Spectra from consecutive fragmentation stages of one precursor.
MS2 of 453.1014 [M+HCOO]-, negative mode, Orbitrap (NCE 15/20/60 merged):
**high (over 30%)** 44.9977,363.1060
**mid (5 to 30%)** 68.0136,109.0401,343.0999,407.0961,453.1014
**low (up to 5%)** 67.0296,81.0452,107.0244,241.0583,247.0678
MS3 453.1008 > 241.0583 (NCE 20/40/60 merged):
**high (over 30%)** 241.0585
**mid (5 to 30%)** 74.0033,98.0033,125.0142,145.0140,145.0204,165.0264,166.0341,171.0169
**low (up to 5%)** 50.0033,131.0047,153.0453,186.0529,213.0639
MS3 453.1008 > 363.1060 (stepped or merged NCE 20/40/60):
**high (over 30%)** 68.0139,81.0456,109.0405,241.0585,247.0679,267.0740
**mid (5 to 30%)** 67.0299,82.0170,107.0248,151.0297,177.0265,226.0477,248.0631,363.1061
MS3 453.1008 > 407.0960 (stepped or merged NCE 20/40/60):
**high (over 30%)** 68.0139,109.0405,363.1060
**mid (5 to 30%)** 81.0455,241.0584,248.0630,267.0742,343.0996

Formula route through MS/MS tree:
C19H16F3N4O6- -(C2H2O4)-> C17H14F3N4O2-
C19H16F3N4O6- -(CH2O2)-> C18H14F3N4O4-
Question: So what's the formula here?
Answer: C18H15F3N4O4
Question: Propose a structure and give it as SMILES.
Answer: c1(F)cc(N2CC(CNc3ccon3)OC2=O)c(F)c(F)c1N1C=CC(=O)CC1
Question: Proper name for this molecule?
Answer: Contezolid
